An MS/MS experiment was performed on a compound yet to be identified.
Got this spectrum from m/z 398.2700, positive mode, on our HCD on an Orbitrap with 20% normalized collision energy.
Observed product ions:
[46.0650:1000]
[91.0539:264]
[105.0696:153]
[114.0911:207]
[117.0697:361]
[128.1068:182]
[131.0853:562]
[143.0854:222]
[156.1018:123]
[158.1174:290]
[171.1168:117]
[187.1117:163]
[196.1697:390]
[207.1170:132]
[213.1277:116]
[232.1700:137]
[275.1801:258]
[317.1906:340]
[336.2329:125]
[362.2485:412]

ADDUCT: [M+H-H2O]+
NEUTRAL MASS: 415.2723
FRAGMENTS: 362.2485 C25H32NO+, 196.1697 C12H22NO+, 131.0853 C10H11+, 117.0697 C9H9+, 46.0650 C2H8N+
NEUTRAL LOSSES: H4O2 (two waters) to 362.2485
DIAGNOSTIC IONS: 91.0539 = benzyl/tropylium
FORMULA: C25H37NO4
CLASS: Lipids and lipid-like molecules > Fatty Acyls > Eicosanoids
NAME: Bimatoprost
SMILES: CCNC(=O)CCCC=CCC1C(O)CC(O)C1C=CC(O)CCc1ccccc1
